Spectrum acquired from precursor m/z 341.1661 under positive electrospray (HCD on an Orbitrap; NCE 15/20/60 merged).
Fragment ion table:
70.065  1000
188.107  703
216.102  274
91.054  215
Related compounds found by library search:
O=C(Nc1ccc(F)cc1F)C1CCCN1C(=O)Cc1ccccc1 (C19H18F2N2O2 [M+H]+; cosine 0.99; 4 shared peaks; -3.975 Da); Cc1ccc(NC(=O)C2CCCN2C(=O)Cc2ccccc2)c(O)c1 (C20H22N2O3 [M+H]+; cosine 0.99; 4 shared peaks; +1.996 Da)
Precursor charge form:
[M+H]+
Candidate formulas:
C11H23F2N6O2P (0.0 ppm), C20H21FN2O2 (+0.3 ppm), C13H21FN8S (-1.7 ppm), C15H21F5N2O (+4.2 ppm), C13H18F2N8O (+4.9 ppm); 23 CHNOPSFCl formulas within 5 ppm
Neutral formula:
C20H21FN2O2
Fragment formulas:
216.102 C13H14NO2+, 188.107 C12H14NO+, 91.054 C7H7+, 70.065 C4H8N+
Inferred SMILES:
Cc1ccc(F)cc1NC(=O)C1CCCN1C(=O)Cc1ccccc1
